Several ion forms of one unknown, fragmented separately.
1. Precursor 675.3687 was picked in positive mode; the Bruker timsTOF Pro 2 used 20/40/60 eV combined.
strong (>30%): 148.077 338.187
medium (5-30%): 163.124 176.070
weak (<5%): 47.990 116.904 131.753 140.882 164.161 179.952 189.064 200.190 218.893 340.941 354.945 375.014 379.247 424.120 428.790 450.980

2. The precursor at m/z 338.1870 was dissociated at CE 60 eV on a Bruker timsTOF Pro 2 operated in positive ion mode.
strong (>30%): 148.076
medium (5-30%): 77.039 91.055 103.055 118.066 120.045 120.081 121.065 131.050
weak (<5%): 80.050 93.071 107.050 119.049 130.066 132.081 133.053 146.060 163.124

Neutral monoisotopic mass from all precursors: 337.1807 from 675.3687 as [2M+H]+, 337.1797 from 338.1870 as [M+H]+.
What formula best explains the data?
C20H23N3O2
Q: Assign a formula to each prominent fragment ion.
from the [M+H]+ precursor, 148.076 C9H10NO+, 131.050 C9H7O+, 121.065 C8H9O+, 103.055 C8H7+, 91.055 C7H7+
What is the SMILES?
O=C(C1NCCOc2ccccc21)N1CCC(c2ccncc2)CC1
